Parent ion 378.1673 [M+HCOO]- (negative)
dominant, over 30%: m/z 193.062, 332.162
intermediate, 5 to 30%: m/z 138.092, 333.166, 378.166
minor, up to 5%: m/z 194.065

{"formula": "C17H23N3O4", "fragments": "332.162 C17H22N3O4-; 193.062 C9H9N2O3-; 138.092 C8H12NO-", "neutral_losses": "CH2O2 (formic acid from the adduct) to 332.162", "smiles": "CC(C)(C)N1CC(NC(=O)NCc2ccc3c(c2)OCO3)CC1=O", "instrument": "Bruker timsTOF Pro 2", "collision_energy": "20 eV", "ccs": "198.3"}
